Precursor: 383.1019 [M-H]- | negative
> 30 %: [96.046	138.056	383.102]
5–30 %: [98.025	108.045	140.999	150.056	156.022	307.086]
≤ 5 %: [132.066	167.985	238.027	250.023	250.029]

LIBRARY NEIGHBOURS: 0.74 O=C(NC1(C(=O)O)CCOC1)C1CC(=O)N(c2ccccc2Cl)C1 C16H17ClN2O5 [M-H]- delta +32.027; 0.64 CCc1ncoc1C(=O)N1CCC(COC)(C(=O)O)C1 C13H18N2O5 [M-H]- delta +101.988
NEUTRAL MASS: 384.1088
FORMULA: C17H21ClN2O6
PRECURSOR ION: C17H20ClN2O6-
RDBE: 8
SMILES: COCC(C)(NC(=O)C1CC(=O)N(c2cc(Cl)ccc2OC)C1)C(=O)O
INSTRUMENT: Bruker timsTOF Pro 2
COLLISION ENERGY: stepped 20/40/60 eV
CCS: 192.1
